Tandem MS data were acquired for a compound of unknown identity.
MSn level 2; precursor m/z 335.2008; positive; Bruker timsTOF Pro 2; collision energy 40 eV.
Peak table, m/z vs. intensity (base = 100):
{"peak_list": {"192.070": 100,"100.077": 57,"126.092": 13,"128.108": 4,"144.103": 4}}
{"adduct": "[M+H]+", "precursor_ion": "C15H31N2O4S+", "diagnostic_ions": "100.077 = methylene-morpholinium", "formula": "C15H30N2O4S", "rdbe": "2", "smiles": "CC(C)(C)C1CN(S(=O)(=O)CCCN2CCOCC2)CCO1"}
